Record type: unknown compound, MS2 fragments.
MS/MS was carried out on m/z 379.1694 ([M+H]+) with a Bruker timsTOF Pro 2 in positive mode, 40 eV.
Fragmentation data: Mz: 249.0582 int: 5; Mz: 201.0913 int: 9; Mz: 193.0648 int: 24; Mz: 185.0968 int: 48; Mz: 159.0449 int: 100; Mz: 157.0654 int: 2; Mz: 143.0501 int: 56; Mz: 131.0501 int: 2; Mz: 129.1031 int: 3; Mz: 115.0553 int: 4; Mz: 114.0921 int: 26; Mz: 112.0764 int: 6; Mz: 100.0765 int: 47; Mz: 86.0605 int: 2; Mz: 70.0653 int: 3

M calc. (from [M+H]+): 379.1694 - 1.0073 = 378.1621 Da
Mass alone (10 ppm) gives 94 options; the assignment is C19H26N2O4S, error +2.1 ppm, RDBE 8.
Peak-by-peak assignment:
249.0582 C13H13O3S+, loss of C6H14N2O
185.0968 C13H13O+, loss of C6H14N2O3S
143.0501 C10H7O+, loss of C9H20N2O3S
115.0553 C9H7+, loss of C10H20N2O4S
114.0921 C6H12NO+, loss of C13H15NO3S
112.0764 C6H10NO+, loss of C13H17NO3S
100.0765 C5H10NO+, loss of C14H17NO3S; methylene-morpholinium
These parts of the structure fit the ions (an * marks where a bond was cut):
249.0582 *S(=O)(=O)c1ccc(OCCC)c2ccccc12
185.0968 *c1ccc(OCCC)c2ccccc12
143.0501 *Oc1ccc(*)c2ccccc12
114.0921 *CCN1CCOCC1
It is N-[2-(morpholin-4-yl)ethyl]-4-propoxynaphthalene-1-sulfonamide, C19H26N2O4S; SMILES string CCCOc1ccc(S(=O)(=O)NCCN2CCOCC2)c2ccccc12.
Closely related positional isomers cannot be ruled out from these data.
